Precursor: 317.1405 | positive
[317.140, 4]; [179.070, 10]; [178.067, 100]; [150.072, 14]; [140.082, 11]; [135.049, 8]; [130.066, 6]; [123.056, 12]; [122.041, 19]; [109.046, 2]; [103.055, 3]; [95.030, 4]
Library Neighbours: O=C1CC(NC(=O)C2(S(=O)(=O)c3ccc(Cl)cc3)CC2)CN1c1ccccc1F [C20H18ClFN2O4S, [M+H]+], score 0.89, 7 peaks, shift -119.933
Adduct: [M+H]+
Candidate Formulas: C16H17FN4O2 (-1.0 ppm), C17H21N2O2P (-2.7 ppm), C13H26F2O2S2 (-3.2 ppm), C13H23F3O3S (+3.9 ppm); 46 CHNOPSFCl formulas within 10 ppm
Formula: C16H17FN4O2
Precursor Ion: C16H18FN4O2+
Rdbe: 10
Smiles: Cc1nn(C)cc1C(=O)NC1CC(=O)N(c2ccccc2F)C1
Name: N-[1-(2-fluorophenyl)-5-oxopyrrolidin-3-yl]-1,3-dimethyl-1H-pyrazole-4-carboxamide
Instrument: Bruker timsTOF Pro 2
Collision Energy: 20/40/60 eV combined
Ccs: 174.9
